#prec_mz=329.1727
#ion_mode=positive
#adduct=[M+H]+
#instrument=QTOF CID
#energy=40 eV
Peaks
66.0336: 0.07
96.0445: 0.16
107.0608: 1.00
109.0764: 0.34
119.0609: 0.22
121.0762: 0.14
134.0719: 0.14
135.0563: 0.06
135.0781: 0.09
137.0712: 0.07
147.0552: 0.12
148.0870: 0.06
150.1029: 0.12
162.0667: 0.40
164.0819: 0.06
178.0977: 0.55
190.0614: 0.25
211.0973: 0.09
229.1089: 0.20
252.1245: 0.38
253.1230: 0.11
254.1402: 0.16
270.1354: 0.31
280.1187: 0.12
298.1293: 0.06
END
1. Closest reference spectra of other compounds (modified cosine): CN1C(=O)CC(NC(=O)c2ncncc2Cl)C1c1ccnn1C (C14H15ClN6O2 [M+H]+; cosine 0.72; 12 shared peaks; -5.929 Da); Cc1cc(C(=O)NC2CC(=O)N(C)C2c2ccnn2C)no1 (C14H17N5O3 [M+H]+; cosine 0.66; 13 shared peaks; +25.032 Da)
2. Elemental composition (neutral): C16H20N6O2
3. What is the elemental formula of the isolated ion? C16H21N6O2+
4. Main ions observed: 252.1245 C14H14N5+, 178.0977 C9H12N3O+, 162.0667 C8H8N3O+, 109.0764 C6H9N2+, 107.0608 C6H7N2+
5. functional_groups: amide; lactam; pyrazole; pyrimidine
6. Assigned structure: Cc1cc(C(=O)NC2CC(=O)N(C)C2c2ccnn2C)nc(C)n1
